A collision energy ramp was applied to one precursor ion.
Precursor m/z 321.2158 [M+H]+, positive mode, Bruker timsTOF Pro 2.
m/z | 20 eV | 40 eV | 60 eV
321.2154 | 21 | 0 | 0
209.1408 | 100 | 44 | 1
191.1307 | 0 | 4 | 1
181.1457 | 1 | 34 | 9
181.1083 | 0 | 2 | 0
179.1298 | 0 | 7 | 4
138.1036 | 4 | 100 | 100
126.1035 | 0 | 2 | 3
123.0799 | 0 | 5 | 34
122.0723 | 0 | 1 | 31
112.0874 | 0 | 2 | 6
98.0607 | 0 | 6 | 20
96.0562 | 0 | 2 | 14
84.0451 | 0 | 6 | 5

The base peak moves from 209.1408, C10H17N4O+, at the lowest energy to 138.1036, C7H12N3+, at the highest.
Fragments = 209.1408 C10H17N4O+, 181.1457 C9H17N4+, 138.1036 C7H12N3+, 122.0723 C6H8N3+, 98.0607 C5H8NO+, 96.0562 C4H6N3+
Formula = C14H24N8O
Smiles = CCCn1nnnc1CN1CCOC(c2nc(C(C)C)n[nH]2)C1
Name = 2-[3-(propan-2-yl)-1H-1,2,4-triazol-5-yl]-4-[(1-propyl-1H-1,2,3,4-tetrazol-5-yl)methyl]morpholine
